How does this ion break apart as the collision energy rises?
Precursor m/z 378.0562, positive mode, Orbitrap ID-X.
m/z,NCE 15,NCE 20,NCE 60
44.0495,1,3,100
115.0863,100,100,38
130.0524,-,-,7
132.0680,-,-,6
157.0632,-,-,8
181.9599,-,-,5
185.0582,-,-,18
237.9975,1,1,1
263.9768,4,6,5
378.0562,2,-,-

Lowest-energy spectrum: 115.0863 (C5H11N2O+) on top. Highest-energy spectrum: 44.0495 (C2H6N+) on top.
Adduct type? [M+H]+
Fragment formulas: 185.0582 C10H7N3O+; 115.0863 C5H11N2O+; 44.0495 C2H6N+
Which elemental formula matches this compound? C15H16BrN5O2
Assigned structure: CN1CCC(NC(=O)Nc2cnn(-c3ccccc3Br)c2)C1=O
